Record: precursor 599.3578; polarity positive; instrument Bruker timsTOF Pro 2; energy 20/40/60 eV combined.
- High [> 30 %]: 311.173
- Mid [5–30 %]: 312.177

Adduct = [2M+Na]+
Neutral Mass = 288.1838
Formula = C17H24N2O2
